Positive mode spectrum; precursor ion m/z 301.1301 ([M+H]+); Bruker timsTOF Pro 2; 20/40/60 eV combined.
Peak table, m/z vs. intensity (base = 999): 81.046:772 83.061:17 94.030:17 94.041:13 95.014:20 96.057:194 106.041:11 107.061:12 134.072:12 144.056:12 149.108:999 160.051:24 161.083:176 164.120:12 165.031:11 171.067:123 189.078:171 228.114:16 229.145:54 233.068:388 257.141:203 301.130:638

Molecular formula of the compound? C15H16N4O3
Q: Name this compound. 3-[(1-cyclopentyl-1H-pyrazol-3-yl)methyl]-5-(furan-2-yl)-2,3-dihydro-1,3,4-oxadiazol-2-one
Suggested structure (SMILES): O=c1oc(-c2ccco2)nn1Cc1ccn(C2CCCC2)n1
